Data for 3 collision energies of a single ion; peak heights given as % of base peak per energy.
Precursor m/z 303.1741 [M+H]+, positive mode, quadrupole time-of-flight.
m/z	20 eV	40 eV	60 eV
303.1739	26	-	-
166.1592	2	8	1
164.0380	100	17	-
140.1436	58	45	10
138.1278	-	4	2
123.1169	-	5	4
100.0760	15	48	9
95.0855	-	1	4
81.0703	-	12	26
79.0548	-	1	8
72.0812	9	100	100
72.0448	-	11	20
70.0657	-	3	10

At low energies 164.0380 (C5H10NO3S+) dominates the spectrum; 72.0812 (C4H10N+) does so at high energies.
{"formula": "C14H26N2O3S", "smiles": "CC(C(=O)N(C)C)S(=O)(=O)N1CCCC2(CCCC2)C1", "name": "2-{7-azaspiro[4.5]decane-7-sulfonyl}-N,N-dimethylpropanamide"}
